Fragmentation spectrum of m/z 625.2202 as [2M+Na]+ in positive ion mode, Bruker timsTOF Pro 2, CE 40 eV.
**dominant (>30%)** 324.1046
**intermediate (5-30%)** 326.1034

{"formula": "C14H20FNO3S"}
